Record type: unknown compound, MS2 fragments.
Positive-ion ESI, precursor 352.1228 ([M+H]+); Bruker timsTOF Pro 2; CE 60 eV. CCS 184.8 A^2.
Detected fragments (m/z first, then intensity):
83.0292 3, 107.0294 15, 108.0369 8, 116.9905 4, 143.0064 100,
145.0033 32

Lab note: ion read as [M+H]+, so M = 352.1228 - 1.0073 = 351.1155 Da.
Of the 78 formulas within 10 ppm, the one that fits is C17H19ClFN3O2 (+1.5 ppm, RDBE 9).
Can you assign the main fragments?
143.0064 C7H5ClF+, loss of C10H15N3O2
108.0369 C7H5F+, loss of C10H15ClN3O2
107.0294 C7H4F+, loss of C10H16ClN3O2
Likely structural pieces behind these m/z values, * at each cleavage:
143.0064 *Cc1ccc(F)cc1Cl
108.0369 *Cc1ccc(F)cc1*
107.0294 *Cc1ccc(F)cc1*
Confirmed: Cc1cc(C(=O)NC2CCCN(Cc3ccc(F)cc3Cl)C2)on1 (C17H19ClFN3O2).
